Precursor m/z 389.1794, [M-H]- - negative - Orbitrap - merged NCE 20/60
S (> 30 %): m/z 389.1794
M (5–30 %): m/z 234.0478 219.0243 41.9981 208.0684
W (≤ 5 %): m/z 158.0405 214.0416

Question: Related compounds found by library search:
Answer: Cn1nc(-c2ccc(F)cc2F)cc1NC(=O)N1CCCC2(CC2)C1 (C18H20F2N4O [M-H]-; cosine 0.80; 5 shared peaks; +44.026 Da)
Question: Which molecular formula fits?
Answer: C20H24F2N4O2
Question: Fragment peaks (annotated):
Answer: 208.0684 C10H8F2N3-, 158.0405 C10H5FN-, 41.9981 CNO-
Question: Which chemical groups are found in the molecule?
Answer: urea, benzene ring, piperidine, pyrazole, aryl fluoride
Question: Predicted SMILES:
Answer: Cn1nc(-c2ccc(F)cc2F)cc1NC(=O)N1CCCC2(CCOCC2)C1
